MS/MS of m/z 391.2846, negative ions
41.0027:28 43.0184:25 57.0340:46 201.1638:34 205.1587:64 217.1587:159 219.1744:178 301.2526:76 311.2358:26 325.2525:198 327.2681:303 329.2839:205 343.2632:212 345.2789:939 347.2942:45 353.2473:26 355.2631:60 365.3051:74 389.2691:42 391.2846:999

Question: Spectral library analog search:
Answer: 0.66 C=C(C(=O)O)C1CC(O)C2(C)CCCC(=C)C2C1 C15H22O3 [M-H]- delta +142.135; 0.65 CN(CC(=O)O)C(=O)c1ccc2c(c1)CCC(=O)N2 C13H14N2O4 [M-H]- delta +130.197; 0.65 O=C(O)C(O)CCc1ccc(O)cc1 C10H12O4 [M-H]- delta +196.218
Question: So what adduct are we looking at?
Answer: [M-H]-
Question: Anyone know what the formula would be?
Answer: C24H40O4
Question: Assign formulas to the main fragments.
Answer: 345.2789 C23H37O2-, 343.2632 C23H35O2-, 327.2681 C23H35O-
Question: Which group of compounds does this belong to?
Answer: Lipids and lipid-like molecules / Steroids and steroid derivatives
Question: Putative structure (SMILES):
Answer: CC(CCC(=O)O)C1CCC2C3C(O)CC4CCCCC4(C)C3CC(O)C12C
Question: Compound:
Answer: Isodeoxycholic acid
Question: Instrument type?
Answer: Orbitrap ID-X
Question: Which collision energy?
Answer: 60% (normalized)
